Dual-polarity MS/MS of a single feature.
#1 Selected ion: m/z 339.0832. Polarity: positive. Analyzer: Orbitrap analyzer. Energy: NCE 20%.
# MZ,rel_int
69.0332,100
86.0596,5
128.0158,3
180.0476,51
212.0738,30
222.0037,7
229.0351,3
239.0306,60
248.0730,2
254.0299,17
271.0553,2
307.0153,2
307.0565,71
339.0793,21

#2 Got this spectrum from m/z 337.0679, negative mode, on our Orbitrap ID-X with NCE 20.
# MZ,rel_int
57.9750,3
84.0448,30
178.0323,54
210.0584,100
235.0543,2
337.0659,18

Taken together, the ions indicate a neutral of 338.0759 from 339.0832 as [M+H]+, 338.0752 from 337.0679 as [M-H]-.
formula	C15H18N2O3S2
fragments	from the [M+H]+ precursor, 307.0565 C14H15N2O2S2+, 239.0306 C10H11N2OS2+, 212.0738 C10H14NO2S+, 180.0476 C9H10NOS+, 69.0332 C4H5O+
smiles	COC(=O)c1c(NC(=S)NC(=O)C2CC2)sc2c1CCCC2
